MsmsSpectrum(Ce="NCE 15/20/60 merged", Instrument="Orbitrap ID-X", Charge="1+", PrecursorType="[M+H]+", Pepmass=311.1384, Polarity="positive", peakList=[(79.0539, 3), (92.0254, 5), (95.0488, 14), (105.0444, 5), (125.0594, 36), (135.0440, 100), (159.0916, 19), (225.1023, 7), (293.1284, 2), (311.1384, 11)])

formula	C18H18N2O3
smiles	COc1cccc(C(=O)N2CC(C)C(=O)Nc3ccccc32)c1
